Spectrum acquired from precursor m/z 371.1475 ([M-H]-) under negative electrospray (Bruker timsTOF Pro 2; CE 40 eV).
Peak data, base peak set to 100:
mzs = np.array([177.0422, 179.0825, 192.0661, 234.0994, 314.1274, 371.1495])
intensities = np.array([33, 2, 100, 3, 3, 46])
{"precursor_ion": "C17H19N6O4-", "formula": "C17H20N6O4", "smiles": "Cn1c(=O)c2[nH]c(CN3CCN(C(=O)c4ccco4)CC3)nc2n(C)c1=O"}
